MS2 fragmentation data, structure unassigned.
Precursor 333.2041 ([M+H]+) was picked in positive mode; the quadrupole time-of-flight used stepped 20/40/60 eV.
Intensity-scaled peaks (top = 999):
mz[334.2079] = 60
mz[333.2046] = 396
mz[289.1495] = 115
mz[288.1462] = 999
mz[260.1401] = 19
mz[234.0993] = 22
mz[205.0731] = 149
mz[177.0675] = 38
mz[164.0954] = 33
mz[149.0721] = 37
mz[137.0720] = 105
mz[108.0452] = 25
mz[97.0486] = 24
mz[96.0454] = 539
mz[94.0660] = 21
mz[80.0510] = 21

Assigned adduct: [M+H]+. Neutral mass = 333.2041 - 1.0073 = 332.1968 Da.
Formula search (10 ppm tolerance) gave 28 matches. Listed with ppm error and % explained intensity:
C11H27F3N6S -0.5 ppm, 90%
C13H25FN6O3 -1.2 ppm, 91%
C16H24N6O2 +2.3 ppm, 91%
Result: C16H24N6O2 (+2.3 ppm, RDBE 8). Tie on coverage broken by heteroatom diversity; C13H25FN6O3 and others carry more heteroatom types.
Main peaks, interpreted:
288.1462 C14H18N5O2+, loss of dimethylamine or ethylamine (C2H7N)
205.0731 C9H9N4O2+, loss of C7H16N2
137.0720 C7H9N2O+, loss of C9H16N4O
96.0454 C5H6NO+, loss of C11H19N5O
Cleaved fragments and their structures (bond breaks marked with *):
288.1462 *C(CNC(=O)c1nnn(Cc2cc(C)no2)c1C)C1CC1
205.0731 *C(=O)c1nnn(Cc2cc(C)no2)c1C
96.0454 *Cc1cc(C)no1
Structure: Cc1c(C(=O)NCC(C2CC2)N(C)C)nnn1Cc1cc(C)no1 (C16H24N6O2).
Remember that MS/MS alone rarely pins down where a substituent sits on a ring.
